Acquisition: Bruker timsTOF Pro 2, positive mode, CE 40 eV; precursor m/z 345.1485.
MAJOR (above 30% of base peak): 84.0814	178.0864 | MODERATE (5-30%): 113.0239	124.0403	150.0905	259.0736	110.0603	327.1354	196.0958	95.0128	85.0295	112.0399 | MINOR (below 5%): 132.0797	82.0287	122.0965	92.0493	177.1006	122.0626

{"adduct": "[M+H]+", "candidate_formulas": "C21H22F2S (+0.6 ppm), C15H24N2O5S (+1.8 ppm), C16H26ClN2O2P (-2.4 ppm), C18H21ClN4O (+2.4 ppm), C17H25ClO5 (+6.3 ppm); 69 CHNOPSFCl formulas within 10 ppm", "formula": "C15H24N2O5S", "smiles": "O=C(O)C1CC1C(=O)N1CCCC(S(=O)(=O)NC2CCCC2)C1"}
